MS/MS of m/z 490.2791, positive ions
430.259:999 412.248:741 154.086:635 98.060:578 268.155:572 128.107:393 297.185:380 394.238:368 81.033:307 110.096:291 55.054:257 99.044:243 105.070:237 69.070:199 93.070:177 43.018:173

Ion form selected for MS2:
[M+H-H2O]+
Calc. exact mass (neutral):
507.2832
Formula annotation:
C27H41NO8
Class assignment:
Lipids and lipid-like molecules > Fatty Acyls
Structural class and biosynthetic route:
Fatty acids; Fatty amides; N-acyl amines
Propose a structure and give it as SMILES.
CC(=O)OC(C)C=CC(=O)NC1CC(C)C(CC=C(C)C=CC2OC(C)(O)CC3(CO3)C2O)OC1C
Instrument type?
Orbitrap ID-X
CE:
NCE 15/20/60 merged
